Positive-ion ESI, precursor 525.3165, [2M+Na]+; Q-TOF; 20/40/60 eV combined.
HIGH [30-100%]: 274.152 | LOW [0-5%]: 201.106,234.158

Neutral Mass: 251.1634
Formula: C13H21N3O2
Fragments: 274.152 C13H21N3NaO2+
Smiles: CCc1nn(C)cc1C(=O)N1CCCCC1CO
